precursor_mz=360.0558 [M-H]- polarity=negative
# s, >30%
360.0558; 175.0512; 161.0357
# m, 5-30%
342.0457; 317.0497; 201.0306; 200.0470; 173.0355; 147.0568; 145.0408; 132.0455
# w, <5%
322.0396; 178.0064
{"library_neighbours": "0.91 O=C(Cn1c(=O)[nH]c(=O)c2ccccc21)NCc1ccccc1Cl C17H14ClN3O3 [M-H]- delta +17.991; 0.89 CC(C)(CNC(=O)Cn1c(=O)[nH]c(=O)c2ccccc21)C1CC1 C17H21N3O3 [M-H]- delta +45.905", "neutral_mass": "361.0629", "formula": "C17H13ClFN3O3", "precursor_ion": "C17H12ClFN3O3-", "fragments": "342.0457 C17H10ClFN3O2-, 175.0512 C9H7N2O2-, 173.0355 C9H5N2O2-, 161.0357 C8H5N2O2-, 145.0408 C8H5N2O-", "neutral_losses": "H2O (water) to 342.0457", "smiles": "O=C(Cn1c(=O)[nH]c(=O)c2ccccc21)NCc1ccc(Cl)cc1F", "instrument": "Bruker timsTOF Pro 2", "collision_energy": "20/40/60 eV combined", "ccs": "179.8"}
